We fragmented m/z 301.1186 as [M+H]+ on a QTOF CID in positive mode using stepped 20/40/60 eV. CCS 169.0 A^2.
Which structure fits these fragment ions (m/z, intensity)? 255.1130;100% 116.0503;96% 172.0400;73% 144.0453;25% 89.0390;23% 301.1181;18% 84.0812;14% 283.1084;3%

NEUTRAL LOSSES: CH2O2 (formic acid (or H2O + CO)) to 255.1130
FORMULA: C16H16N2O4
GROUPS: carboxylic acid; amide; benzene ring; piperidine
SMILES: O=C(O)C1CCCCN1C(=O)c1coc(-c2ccccc2)n1
